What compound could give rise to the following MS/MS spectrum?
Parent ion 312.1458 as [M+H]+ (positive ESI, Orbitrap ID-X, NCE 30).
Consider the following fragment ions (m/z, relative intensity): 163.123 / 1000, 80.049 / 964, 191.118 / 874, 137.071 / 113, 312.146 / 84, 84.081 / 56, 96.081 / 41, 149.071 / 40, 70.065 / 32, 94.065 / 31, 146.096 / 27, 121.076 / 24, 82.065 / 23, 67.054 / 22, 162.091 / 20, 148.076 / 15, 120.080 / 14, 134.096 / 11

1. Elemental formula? C16H17N5O2
2. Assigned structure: N#Cc1nccnc1OC1CCCN(C(=O)Cn2cccc2)C1
